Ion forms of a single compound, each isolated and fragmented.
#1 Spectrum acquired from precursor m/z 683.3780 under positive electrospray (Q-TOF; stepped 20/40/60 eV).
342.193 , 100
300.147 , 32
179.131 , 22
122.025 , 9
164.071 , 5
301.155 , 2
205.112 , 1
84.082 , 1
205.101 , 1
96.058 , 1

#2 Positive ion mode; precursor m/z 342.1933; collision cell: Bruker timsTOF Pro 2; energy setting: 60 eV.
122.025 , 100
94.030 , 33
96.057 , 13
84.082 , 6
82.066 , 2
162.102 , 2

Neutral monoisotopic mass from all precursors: 341.1854 from 683.3780 as [2M+H]+, 341.1860 from 342.1933 as [M+H]+.
Formula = C18H23N5O2
Fragments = from the [M+H]+ precursor, 122.025 C6H4NO2+, 96.057 C4H6N3+, 94.030 C5H4NO+, 84.082 C5H10N+
Smiles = c1(NC2CCN(C(=O)c3ccc(OC(C)C)nc3)CC2)cccnn1
